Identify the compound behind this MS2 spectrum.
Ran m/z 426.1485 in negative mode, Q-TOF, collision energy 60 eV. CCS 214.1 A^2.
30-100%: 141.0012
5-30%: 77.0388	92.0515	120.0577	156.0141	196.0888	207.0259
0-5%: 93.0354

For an [M-H]- ion, the uncharged species has mass 426.1485 + 1.0073 = 427.1558 Da.
Got 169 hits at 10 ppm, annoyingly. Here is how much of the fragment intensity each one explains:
C19H23F2N3O6 +0.7 ppm, 100%
C14H21N9O7 -1.4 ppm, 100%
C22H25N3O4S -1.9 ppm, 100%
C16H24F3N3O7 -2.0 ppm, 100%
Peak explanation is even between C22H25N3O4S and C14H21N9O7. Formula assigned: C22H25N3O4S (-1.9 ppm, RDBE 12).
Fragment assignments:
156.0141 C6H6NO2S-, loss of C16H18N2O2
141.0012 C6H5O2S-, loss of C16H19N3O2
92.0515 C6H6N-, loss of C16H18N2O4S
77.0388 C6H5-, loss of C16H19N3O4S
Pieces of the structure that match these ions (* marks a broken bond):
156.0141 *NS(=O)(=O)c1ccccc1
141.0012 *S(=O)(=O)c1ccccc1
Taken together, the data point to CCOC(=O)C(NS(=O)(=O)c1ccccc1)c1c(C)nn(Cc2ccccc2)c1C (C22H25N3O4S).
